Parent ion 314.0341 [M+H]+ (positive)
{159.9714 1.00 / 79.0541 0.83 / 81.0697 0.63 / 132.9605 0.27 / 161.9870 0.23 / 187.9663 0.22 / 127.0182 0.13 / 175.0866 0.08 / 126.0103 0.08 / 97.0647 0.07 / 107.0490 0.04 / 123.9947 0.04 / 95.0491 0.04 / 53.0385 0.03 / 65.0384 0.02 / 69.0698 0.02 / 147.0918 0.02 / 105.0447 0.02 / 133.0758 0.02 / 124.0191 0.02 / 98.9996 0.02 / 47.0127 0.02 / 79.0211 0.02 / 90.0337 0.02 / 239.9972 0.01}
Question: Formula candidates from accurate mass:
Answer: C13H7N5O3S (-0.4 ppm), C14H13Cl2NO3 (-1.4 ppm), C16H3F4N3 (+1.6 ppm), C8H8ClN9OS (+2.3 ppm), C10H14ClFNO5P (-4.4 ppm); 36 CHNOPSFCl formulas within 5 ppm
Question: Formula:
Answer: C14H13Cl2NO3
Question: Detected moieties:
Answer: carboxylic acid; amide; benzene ring; aryl chloride
Question: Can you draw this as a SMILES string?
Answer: O=C(Nc1cc(Cl)ccc1Cl)C1CC=CCC1C(=O)O
Question: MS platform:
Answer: Orbitrap ID-X
Question: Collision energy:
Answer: NCE 60
